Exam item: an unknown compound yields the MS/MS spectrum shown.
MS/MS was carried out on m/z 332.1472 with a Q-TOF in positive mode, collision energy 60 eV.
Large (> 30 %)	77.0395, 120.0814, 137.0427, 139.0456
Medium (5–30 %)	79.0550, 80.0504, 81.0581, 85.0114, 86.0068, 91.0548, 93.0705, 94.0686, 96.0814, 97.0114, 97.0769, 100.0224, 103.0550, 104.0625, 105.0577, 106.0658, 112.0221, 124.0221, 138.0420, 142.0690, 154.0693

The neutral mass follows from [M+H]+ as 332.1472 - 1.0073 = 331.1399 Da.
formula_candidates=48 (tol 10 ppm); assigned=C14H25N3O2S2; error=+3.3 ppm; rdbe=4
Assigned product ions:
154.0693 C8H12NS+, loss of C6H14N2O2S
142.0690 C7H12NS+, loss of C7H14N2O2S
139.0456 C7H9NS+, loss of C7H17N2O2S
137.0427 C8H9S+, loss of C6H17N3O2S
124.0221 C6H6NS+, loss of C8H20N2O2S
112.0221 C5H6NS+, loss of C9H20N2O2S
86.0068 C3H4NS+, loss of C11H22N2O2S
81.0581 C5H7N+, loss of C9H19N2O2S2
80.0504 C5H6N+, loss of C9H20N2O2S2
Annotated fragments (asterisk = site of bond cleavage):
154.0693 *Cc1cnc(C(C)(C)C)s1
142.0690 *c1cnc(C(C)(C)C)s1
139.0456 *c1cnc(C(C)(C)C)s1
86.0068 *c1cnc(*)s1
Note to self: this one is CCS(=O)(=O)N1CCN(Cc2cnc(C(C)(C)C)s2)CC1, C14H25N3O2S2.
